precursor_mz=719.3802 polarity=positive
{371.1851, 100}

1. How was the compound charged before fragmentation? [2M+Na]+
2. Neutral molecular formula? C21H24N4O
3. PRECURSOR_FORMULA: C42H48N8NaO2+
4. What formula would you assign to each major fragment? 371.1851 C21H24N4NaO+
5. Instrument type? Bruker timsTOF Pro 2
6. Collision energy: 40 eV
7. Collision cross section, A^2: 261.3
